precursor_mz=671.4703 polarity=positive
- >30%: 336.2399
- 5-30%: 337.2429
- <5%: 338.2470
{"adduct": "[2M+H]+", "formula": "C17H29N5O2", "instrument": "Bruker timsTOF Pro 2", "collision_energy": "40 eV", "ccs": "261.6"}
